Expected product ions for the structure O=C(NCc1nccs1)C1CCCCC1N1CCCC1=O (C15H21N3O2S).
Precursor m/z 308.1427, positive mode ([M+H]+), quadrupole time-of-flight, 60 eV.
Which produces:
[77.039,10] C6H5+; [79.055,51] C6H7+; [81.070,100] C6H9+; [86.060,13] C4H8NO+;
[98.006,2] C4H4NS+; [109.065,53] C7H9O+
